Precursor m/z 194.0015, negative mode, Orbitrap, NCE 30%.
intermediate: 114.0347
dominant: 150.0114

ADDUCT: [M-H]-
NEUTRAL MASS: 195.0087
FORMULA: C9H6ClNO2
PRECURSOR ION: C9H5ClNO2-
FRAGMENTS: 150.0114 C8H5ClN-, 114.0347 C8H4N-
SMILES: O=C(O)c1cc2ccc(Cl)cc2[nH]1
NAME: 6-Chloroindole-2-carboxylic acid
